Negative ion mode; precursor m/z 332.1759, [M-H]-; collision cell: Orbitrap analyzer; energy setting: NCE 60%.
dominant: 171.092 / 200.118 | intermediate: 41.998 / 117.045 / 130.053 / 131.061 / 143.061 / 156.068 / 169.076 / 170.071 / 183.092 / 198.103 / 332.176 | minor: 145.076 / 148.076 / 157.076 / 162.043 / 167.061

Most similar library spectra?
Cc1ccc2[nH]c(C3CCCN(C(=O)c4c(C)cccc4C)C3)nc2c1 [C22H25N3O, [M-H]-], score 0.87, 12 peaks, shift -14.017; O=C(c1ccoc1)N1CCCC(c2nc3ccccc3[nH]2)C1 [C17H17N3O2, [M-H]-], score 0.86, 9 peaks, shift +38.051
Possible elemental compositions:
C11H21F2N9O (-1.6 ppm), C21H23N3O (-2.8 ppm), C15H28ClN3O3 (+3.8 ppm); 11 CHNOPSFCl formulas within 5 ppm
Which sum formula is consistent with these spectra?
C21H23N3O
Peak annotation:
200.118 C12H14N3-, 198.103 C12H12N3-, 171.092 C11H11N2-, 156.068 C10H8N2-, 143.061 C9H7N2-, 131.061 C8H7N2-, 130.053 C8H6N2-, 117.045 C7H5N2-
Index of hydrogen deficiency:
12
Record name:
2-[1-(3,4-dimethylbenzoyl)piperidin-3-yl]-1H-1,3-benzodiazole
Identify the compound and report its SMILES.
Cc1ccc(C(=O)N2CCCC(c3nc4ccccc4[nH]3)C2)cc1C
